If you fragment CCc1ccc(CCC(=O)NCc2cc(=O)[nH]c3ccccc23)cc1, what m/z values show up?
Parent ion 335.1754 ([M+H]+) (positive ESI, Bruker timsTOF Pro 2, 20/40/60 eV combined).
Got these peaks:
Strong (> 30 %): [335.1773, 130.0658]
Medium (5–30 %): [175.0874, 158.0609, 119.0861, 91.0546]
Weak (≤ 5 %): [146.0610, 133.1017, 117.0699, 105.0702, 103.0547]
CCS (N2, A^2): 178.0
